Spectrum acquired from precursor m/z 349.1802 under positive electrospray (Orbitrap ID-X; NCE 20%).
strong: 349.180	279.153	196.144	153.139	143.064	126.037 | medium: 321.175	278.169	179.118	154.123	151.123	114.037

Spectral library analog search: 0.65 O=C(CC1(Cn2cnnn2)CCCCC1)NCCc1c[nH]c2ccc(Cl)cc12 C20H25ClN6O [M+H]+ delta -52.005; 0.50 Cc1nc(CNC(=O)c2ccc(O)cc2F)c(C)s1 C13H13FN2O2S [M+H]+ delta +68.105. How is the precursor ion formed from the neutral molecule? [M+H]+. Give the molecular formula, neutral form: C16H24N6OS. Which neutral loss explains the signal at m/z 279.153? CH2N4. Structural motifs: amide, thiazole. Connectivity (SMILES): Cc1csc(CCNC(=O)CC2(Cn3cnnn3)CCCCC2)n1.
